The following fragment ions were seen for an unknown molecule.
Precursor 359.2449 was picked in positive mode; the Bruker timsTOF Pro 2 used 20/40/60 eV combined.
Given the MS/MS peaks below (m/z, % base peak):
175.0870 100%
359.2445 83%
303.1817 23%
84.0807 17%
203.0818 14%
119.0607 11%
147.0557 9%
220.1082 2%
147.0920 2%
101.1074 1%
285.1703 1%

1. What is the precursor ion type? [M+H]+
2. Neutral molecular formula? C20H30N4O2
3. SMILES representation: CCn1c(=O)n(CC(=O)NC2CCN(C(C)(C)C)CC2)c2ccccc21
4. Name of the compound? N-(1-tert-butylpiperidin-4-yl)-2-(3-ethyl-2-oxo-2,3-dihydro-1H-1,3-benzodiazol-1-yl)acetamide
